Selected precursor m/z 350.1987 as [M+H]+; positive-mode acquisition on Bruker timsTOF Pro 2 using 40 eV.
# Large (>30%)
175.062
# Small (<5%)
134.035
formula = C20H23N5O
precursor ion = C20H24N5O+
rdbe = 12
groups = urea; benzene ring; pyridine; pyrrolidine
name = 2,5-dimethyl-N-{2-methyl-[1,2,4]triazolo[1,5-a]pyridin-6-yl}-3-phenylpyrrolidine-1-carboxamide
smiles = Cc1nc2ccc(NC(=O)N3C(C)CC(c4ccccc4)C3C)cn2n1
